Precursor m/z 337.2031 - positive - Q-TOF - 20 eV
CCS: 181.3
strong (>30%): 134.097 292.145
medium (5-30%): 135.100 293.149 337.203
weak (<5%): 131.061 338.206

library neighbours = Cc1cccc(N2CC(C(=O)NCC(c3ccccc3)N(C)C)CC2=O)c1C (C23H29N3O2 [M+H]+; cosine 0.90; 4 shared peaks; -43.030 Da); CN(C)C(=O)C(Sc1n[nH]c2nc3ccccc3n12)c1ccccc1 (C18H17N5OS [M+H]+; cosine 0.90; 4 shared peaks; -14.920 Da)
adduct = [M+H]+
formula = C20H24N4O
precursor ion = C20H25N4O+
neutral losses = C2H7N (dimethylamine or ethylamine) to 292.145
groups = amide, tertiary amine, benzene ring, pyrazole
smiles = CC(NC(=O)Cc1ccc2cn[nH]c2c1)C(c1ccccc1)N(C)C
